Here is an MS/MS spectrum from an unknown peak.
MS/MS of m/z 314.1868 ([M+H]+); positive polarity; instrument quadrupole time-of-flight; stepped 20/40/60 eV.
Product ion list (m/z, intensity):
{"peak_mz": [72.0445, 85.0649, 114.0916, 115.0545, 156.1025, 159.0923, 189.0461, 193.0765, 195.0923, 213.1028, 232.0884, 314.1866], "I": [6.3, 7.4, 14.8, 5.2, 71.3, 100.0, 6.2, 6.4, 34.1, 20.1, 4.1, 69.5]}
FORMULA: C18H23N3O2
SMILES: Cc1ccc2cccc(NC(=O)CCNC(=O)C(C)(C)C)c2n1
